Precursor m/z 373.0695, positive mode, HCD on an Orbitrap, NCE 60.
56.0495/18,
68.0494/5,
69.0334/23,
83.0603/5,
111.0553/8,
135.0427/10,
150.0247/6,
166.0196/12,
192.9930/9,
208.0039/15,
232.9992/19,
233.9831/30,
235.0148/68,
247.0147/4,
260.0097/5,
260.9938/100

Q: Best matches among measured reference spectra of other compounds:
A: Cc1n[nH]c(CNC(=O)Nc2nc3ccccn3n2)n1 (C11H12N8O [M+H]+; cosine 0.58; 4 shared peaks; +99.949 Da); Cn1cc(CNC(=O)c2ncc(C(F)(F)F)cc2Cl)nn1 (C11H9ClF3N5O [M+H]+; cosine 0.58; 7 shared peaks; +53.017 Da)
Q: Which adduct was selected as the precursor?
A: [M+H]+
Q: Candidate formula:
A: C13H11F3N6O2S
Q: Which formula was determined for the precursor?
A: C13H12F3N6O2S+
Q: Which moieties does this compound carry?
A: amide, benzene ring, thiazole, trifluoromethyl
Q: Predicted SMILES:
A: O=C(CCCn1cnnn1)Nc1nc2ccc(OC(F)(F)F)cc2s1
